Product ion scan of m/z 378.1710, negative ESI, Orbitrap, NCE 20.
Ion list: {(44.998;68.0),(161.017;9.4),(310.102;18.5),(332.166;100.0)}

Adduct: [M+HCOO]-
Candidate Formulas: C22H23NO2 (-0.2 ppm), C13H25FN5O2P (-0.6 ppm), C17H24ClN5 (+2.3 ppm), C11H25F2N3O6 (+5.0 ppm); 17 CHNOPSFCl formulas within 5 ppm
Formula: C22H23NO2
Fragments: 332.166 C22H22NO2-
Neutral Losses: CH2O2 (formic acid from the adduct) to 332.166
Smiles: c1cc(C(=O)NCC(C)(O)CCc2ccccc2)c2ccccc2c1
